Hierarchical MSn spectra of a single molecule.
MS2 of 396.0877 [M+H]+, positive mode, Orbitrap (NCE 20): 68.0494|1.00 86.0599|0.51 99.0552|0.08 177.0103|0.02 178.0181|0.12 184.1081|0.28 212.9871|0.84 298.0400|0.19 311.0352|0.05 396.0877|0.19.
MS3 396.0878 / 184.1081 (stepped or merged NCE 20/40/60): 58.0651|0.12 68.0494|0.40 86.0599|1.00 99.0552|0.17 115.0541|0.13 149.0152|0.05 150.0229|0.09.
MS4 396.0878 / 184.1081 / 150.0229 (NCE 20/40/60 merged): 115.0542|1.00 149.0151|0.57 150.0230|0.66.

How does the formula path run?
C18H20Cl2N3O3+, minus C10H6Cl2O gives C8H14N3O2+
FORMULA: C18H19Cl2N3O3
SMILES: CCc1nnc(C2CC(O)CN2C(=O)C2CC2c2ccc(Cl)cc2Cl)o1
NAME: (3R,5R)-1-[2-(2,4-dichlorophenyl)cyclopropanecarbonyl]-5-(5-ethyl-1,3,4-oxadiazol-2-yl)pyrrolidin-3-ol
